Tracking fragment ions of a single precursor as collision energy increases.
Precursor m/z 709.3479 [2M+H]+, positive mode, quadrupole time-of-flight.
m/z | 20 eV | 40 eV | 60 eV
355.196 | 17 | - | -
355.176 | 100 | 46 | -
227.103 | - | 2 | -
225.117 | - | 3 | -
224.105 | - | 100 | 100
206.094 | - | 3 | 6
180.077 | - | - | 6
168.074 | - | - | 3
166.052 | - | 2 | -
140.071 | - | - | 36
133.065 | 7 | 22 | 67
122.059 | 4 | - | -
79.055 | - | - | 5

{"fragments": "355.176 C19H23N4O3+, 133.065 C9H9O+", "formula": "C19H22N4O3", "smiles": "Cc1ccc(C)c(C(=O)N2CC(N3CC(c4nc(C)no4)CC3=O)C2)c1", "name": "1-[1-(2,5-dimethylbenzoyl)azetidin-3-yl]-4-(3-methyl-1,2,4-oxadiazol-5-yl)pyrrolidin-2-one"}
